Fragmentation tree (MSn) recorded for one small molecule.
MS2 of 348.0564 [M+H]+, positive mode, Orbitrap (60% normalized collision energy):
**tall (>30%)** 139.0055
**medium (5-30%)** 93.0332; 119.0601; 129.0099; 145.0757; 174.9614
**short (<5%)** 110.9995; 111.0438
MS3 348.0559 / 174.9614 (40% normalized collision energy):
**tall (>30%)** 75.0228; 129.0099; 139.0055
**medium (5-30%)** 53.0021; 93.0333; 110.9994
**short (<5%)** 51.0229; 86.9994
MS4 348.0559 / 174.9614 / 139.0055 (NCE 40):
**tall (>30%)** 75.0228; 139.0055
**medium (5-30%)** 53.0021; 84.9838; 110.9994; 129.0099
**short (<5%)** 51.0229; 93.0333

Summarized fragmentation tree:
C16H15ClN3O2S+, minus C10H11N3 gives C6H4ClO2S+
{"formula": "C16H14ClN3O2S", "smiles": "O=S(=O)(c1ccccc1Cl)N1CC(n2cnc3ccccc32)C1"}
